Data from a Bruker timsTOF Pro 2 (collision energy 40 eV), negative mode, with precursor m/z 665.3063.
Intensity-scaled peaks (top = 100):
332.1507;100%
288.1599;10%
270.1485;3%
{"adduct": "[2M-H]-", "formula": "C18H23NO5", "fragments": "332.1507 C18H22NO5-; 288.1599 C17H22NO3-", "groups": "carboxylic acid; amide; alcohol; benzene ring", "smiles": "c1cccc(C(=O)O)c1CCC(=O)NC1CC(O)C12CCOCC2"}
